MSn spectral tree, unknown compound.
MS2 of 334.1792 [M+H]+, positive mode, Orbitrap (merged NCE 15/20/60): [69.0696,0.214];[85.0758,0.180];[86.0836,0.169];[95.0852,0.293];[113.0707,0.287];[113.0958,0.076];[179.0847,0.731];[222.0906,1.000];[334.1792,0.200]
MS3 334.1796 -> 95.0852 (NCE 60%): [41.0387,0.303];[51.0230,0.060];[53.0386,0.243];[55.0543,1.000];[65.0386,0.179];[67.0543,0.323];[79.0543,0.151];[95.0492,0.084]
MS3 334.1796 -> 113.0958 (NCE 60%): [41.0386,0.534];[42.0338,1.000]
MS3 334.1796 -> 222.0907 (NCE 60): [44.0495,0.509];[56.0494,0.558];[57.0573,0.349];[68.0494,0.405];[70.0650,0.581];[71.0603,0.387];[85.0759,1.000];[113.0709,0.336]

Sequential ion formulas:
C14H28N3O4S+ -(C7H17N3O4S)-> C7H11+
C14H28N3O4S+ -(C7H15N3O3S)-> C7H13O+
C14H28N3O4S+ -(C7H12O)-> C7H16N3O3S+
1. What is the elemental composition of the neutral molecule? C14H27N3O4S
2. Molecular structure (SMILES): CCS(=O)(=O)N1CCN(C(=O)NC2CCOC(C)(C)C2)CC1
